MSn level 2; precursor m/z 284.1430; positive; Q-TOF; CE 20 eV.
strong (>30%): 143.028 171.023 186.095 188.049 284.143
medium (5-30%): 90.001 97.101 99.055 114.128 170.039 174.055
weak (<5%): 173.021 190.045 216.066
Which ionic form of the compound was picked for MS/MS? [M+H]+. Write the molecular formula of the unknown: C13H21N3O2S. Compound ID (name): 2-{[(3-methyl-1,2,4-oxadiazol-5-yl)methyl]sulfanyl}-N-(4-methylcyclohexyl)acetamide. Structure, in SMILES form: Cc1noc(CSCC(=O)NC2CCC(C)CC2)n1.
